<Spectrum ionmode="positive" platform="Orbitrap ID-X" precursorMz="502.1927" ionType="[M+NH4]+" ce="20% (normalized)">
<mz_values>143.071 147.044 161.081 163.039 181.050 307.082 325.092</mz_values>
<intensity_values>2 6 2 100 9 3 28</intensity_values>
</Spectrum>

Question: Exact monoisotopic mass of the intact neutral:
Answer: 484.1581
Question: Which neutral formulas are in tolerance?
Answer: C22H28O12 (+1.6 ppm), C13H26Cl2F4N10O (-3.2 ppm), C18H33ClF4N2O2S2 (-4.0 ppm); 183 CHNOPSFCl formulas within 5 ppm
Question: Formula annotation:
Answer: C22H28O12
Question: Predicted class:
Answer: Phenylpropanoids and polyketides > Cinnamic acids and derivatives > Hydroxycinnamic acids and derivatives
Question: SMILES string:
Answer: CC(COC1OC(COC(=O)C=Cc2ccc(O)c(O)c2)C(O)C(O)C1O)C1(O)COC(=O)C1
